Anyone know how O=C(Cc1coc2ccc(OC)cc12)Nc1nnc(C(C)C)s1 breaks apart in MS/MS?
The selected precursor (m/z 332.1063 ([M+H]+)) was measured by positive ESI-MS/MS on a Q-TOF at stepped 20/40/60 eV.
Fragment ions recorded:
m/e	Intensity	label
75.002	0.03
102.039	0.03
118.042	0.06
127.033	0.06	C5H7N2S+
127.992	0.04	C3H2N3OS+
133.066	0.05	C9H9O+
144.060	0.48	C5H10N3S+
146.037	0.05
154.008	0.03	C5H4N3OS+
155.015	0.06
161.060	0.30	C10H9O2+
170.039	1.00	C6H8N3OS+
189.055	0.31	C11H9O3+
332.107	0.34	C16H18N3O3S+
